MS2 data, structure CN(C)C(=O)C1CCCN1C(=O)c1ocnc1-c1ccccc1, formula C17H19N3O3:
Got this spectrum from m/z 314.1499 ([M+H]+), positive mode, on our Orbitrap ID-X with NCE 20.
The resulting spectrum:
mz: 172.0393, 241.0970, 269.0920
intensity: 37, 100, 5
